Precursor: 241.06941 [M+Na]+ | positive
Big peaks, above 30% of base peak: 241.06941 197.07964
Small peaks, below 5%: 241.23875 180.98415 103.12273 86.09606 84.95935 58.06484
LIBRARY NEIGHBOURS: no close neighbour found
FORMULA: C10H10N4O2
PRECURSOR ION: C10H10N4NaO2+
FRAGMENTS: 197.07964 C9H10N4Na+
RDBE: 8
GROUPS: carboxylic acid; pyrazole; pyrimidine
SMILES: Cc1cnc(-c2ccn(C)n2)nc1C(=O)O
INSTRUMENT: Orbitrap ID-X
COLLISION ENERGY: NCE 20/30/60 merged
